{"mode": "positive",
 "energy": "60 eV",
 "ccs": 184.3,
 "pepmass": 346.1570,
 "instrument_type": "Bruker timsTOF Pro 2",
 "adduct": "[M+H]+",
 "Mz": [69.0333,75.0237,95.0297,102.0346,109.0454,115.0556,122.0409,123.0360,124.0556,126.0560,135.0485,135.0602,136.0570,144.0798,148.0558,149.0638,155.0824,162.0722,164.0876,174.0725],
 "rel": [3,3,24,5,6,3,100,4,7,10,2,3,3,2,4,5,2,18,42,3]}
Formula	C18H20FN3O3
Rdbe	10
Groups	amide; alcohol; aniline nitrogen; benzene ring; pyrrolidine; aryl fluoride
Smiles	C1CN(c2ccccc2F)CC1C(=O)N1CC(c2cc(CO)on2)C1
